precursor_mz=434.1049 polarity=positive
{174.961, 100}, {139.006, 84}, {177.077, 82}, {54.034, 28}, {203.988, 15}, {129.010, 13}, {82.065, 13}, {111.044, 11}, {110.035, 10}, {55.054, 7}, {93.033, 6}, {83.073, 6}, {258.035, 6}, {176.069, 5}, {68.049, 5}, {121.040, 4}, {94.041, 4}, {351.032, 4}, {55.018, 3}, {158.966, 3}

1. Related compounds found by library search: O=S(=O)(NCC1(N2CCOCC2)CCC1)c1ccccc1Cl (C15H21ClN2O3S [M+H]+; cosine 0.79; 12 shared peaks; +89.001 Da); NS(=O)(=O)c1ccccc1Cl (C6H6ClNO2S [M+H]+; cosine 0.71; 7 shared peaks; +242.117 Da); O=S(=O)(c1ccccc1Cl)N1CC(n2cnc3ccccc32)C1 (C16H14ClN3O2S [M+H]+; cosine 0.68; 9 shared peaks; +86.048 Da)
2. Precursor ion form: [M+H]+
3. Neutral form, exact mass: 433.0975
4. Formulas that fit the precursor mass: C19H20ClN5O3S (+0.2 ppm), C26H16N3O2P (-0.9 ppm), C25H20FNOS2 (+1.4 ppm); 131 CHNOPSFCl formulas within 5 ppm
5. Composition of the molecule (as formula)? C19H20ClN5O3S
6. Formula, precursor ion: C19H21ClN5O3S+
7. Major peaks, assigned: 177.077 C8H9N4O+; 174.961 C6H4ClO2S+; 54.034 C3H4N+
8. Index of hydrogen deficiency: 12
9. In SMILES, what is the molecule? O=S(=O)(c1ccccc1Cl)N1CCC(COc2ccc3nnc(C4CC4)n3n2)C1
10. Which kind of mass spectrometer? Orbitrap ID-X
11. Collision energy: NCE 60%
